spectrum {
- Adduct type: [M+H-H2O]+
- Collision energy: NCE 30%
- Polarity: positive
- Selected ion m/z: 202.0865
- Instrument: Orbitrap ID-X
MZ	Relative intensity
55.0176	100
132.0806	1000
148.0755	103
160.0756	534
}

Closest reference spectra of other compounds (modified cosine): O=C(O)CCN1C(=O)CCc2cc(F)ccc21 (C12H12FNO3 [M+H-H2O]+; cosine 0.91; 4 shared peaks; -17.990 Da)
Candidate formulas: C12H13NO3 (+1.1 ppm), C10H15F2NS (+2.1 ppm), C9H14FNO4 (-4.1 ppm)
Best-fit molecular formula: C12H13NO3
Putative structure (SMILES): O=C(O)CCN1C(=O)CCc2ccccc21
Common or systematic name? 3-(2-oxo-1,2,3,4-tetrahydroquinolin-1-yl)propanoic acid
